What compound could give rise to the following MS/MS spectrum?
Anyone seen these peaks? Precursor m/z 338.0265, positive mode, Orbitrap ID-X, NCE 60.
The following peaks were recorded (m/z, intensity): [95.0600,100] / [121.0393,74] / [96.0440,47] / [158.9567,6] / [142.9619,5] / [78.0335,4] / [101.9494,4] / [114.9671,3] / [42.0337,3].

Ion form [M+H]+; neutral M computed as 338.0265 - 1.0073 = 337.0192.
Against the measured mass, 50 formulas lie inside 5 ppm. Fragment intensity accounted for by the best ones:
C13H11N3O4S2 +0.4 ppm, 99%
C8H12ClN7O2S2 +2.9 ppm, 99%
C10H12FN3O5S2 -3.0 ppm, 99%
Candidate C13H11N3O4S2 preferred (+0.4 ppm, RDBE 10); candidates such as C8H12ClN7O2S2 achieve the same coverage only with more heteroatom kinds.
Interpretation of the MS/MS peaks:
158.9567 C5H3O2S2+, loss of C8H9N3O2
142.9619 C5H3OS2+, loss of C8H9N3O3
121.0393 C6H5N2O+, loss of C7H7NO3S2
95.0600 C5H7N2+, loss of C8H5NO4S2
78.0335 C5H4N+, loss of C8H8N2O4S2
Identification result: tenoxicam (C13H11N3O4S2) with SMILES CN1C(C(=O)Nc2ccccn2)=C(O)c2sccc2S1(=O)=O.
